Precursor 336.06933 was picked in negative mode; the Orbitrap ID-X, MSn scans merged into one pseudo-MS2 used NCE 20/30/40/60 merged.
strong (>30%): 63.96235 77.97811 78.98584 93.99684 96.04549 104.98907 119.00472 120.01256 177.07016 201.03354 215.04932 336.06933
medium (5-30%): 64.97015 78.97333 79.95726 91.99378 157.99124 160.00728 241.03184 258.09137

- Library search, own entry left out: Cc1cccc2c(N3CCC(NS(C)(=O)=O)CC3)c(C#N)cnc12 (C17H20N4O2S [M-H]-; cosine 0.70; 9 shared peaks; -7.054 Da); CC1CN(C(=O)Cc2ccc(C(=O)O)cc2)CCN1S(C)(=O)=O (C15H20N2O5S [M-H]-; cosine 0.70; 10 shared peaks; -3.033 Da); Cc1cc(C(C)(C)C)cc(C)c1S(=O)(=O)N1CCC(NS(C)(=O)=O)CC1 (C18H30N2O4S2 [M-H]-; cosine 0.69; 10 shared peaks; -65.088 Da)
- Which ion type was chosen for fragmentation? [M-H]-
- Molecule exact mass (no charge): 337.0766
- From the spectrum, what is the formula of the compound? C11H19N3O5S2
- Report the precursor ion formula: C11H18N3O5S2-
- Product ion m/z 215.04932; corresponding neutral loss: C3H7NO2S
- Putative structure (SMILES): Cc1cc(CS(=O)(=O)N2CCN(S(C)(=O)=O)C(C)C2)on1
